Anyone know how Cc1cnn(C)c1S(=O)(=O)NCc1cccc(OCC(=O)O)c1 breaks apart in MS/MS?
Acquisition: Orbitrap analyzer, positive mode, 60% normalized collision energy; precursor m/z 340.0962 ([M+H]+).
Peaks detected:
54.0336 <0.07>
79.0539 <0.07> "C6H7+"
95.0489 <0.06> "C6H7O+"
97.0758 <0.17> "C5H9N2+"
107.0489 <1.00> "C7H7O+"
111.0551 <0.06>
159.0223 <0.06> "C5H7N2O2S+"
165.0547 <0.23> "C9H9O3+"
